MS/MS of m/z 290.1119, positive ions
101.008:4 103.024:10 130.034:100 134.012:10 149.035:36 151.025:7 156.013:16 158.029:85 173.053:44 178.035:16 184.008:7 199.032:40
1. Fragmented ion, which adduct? [M+H]+
2. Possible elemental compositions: C13H18F2NO2P (+1.0 ppm), C9H15F4N3O3 (-1.1 ppm), C12H14F3N3O2 (+2.8 ppm), C17H17ClFN (+4.4 ppm), C15H13F2N3O (+6.8 ppm); 28 CHNOPSFCl formulas within 10 ppm
3. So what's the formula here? C12H14F3N3O2
4. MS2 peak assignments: 199.032 C8H5F2N2O2+, 184.008 C7H2F2N2O2+, 178.035 C6H5F3N2O+, 158.029 C6H4F2N2O+, 156.013 C6H2F2N2O+, 149.035 C7H5N2O2+
5. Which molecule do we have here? 3-(cyclopropylmethyl)-1-[4-methoxy-6-(trifluoromethyl)pyridin-3-yl]urea
6. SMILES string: COc1cc(C(F)(F)F)ncc1NC(=O)NCC1CC1
7. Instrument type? Bruker timsTOF Pro 2
8. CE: 60 eV
9. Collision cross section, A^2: 165.6
